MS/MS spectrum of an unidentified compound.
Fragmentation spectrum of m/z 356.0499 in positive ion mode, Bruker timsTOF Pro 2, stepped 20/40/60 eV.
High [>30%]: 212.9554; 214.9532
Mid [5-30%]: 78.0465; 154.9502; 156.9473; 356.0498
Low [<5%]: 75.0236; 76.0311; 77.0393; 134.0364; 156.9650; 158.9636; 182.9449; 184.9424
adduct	[M+H]+
formula	C15H18BrNO4
groups	tertiary amine, benzene ring, morpholine, aryl bromide
smiles	Brc1cc2c(cc1CN1CCOC3CCOCC31)OCO2
name	4-[(6-bromo-1,3-dioxaindan-5-yl)methyl]-octahydropyrano[4,3-b][1,4]oxazine
